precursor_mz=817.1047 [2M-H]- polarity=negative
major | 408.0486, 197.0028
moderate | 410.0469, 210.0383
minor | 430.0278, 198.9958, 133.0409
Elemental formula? C20H15N3O3S2
Main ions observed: 210.0383 C13H8NS-; 197.0028 C7H5N2O3S-
Putative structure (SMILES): NS(=O)(=O)c1cccc(NC(=O)c2cc(-c3cccs3)nc3ccccc23)c1
Which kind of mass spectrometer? Bruker timsTOF Pro 2
CE: 60 eV
CCS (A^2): 266.4
